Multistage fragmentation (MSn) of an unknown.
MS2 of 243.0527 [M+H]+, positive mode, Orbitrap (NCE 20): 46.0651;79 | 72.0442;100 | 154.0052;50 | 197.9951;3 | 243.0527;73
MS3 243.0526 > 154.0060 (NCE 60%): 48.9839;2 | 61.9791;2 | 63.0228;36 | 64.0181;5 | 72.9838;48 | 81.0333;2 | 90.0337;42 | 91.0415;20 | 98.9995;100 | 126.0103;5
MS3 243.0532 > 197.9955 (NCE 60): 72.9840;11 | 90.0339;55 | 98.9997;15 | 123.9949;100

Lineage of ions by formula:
C10H12ClN2O3+ -(C3H7NO2)-> C7H5ClNO+
C10H12ClN2O3+ -(C2H7N)-> C8H5ClNO3+
Which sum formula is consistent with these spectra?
C10H11ClN2O3
2D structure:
c1(NC(=O)N(C)C)ccc(C(=O)O)c(Cl)c1
